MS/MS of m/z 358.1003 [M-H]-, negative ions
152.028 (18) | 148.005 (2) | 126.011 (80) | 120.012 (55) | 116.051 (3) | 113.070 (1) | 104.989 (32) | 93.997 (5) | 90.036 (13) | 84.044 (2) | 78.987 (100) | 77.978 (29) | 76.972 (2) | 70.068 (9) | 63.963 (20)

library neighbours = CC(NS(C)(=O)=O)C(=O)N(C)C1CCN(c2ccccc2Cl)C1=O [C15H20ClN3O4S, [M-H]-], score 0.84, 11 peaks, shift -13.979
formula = C15H22ClN3O3S
fragments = 126.011 C6H5ClN-; 120.012 C3H6NO2S-; 104.989 C2H3NO2S-; 78.987 CH3O2S-; 77.978 CH2O2S-
groups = amide, aniline nitrogen, sulfonamide, benzene ring, aryl chloride
smiles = CC(NS(C)(=O)=O)C(=O)N1CCCN(c2ccccc2Cl)CC1
instrument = Bruker timsTOF Pro 2
collision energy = 60 eV
ccs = 180.1
